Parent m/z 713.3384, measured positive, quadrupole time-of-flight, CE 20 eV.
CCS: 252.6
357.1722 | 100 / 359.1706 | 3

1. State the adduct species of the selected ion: [2M+H]+
2. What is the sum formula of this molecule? C19H21FN4O2
3. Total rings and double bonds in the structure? 11
